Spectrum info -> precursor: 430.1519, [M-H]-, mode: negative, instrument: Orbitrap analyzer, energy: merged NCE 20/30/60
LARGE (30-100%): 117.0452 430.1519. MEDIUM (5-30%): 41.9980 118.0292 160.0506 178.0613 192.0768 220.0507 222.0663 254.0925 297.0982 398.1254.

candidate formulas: C23H21N5O4 (-0.4 ppm), C19H30Cl2F3NO2 (-3.2 ppm), C13H22ClF4N9O (+4.6 ppm); 82 CHNOPSFCl formulas within 5 ppm
formula: C23H21N5O4
rdbe: 16
smiles: C(=O)(NN=Cc1ccccc1OC)c1cccc(C(=O)NN=Cc2ccccc2OC)n1
